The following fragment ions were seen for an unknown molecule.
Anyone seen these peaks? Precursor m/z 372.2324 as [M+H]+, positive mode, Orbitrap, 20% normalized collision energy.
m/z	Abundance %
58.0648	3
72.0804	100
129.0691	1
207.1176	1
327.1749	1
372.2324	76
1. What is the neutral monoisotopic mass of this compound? 371.2249
2. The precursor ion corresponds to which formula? C26H30NO+
3. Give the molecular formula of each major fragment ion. 72.0804 C4H10N+
4. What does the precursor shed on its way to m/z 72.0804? C22H20O
5. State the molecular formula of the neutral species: C26H29NO
6. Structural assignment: CCC(=C(c1ccccc1)c1ccc(OCCN(C)C)cc1)c1ccccc1
7. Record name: tamoxifen
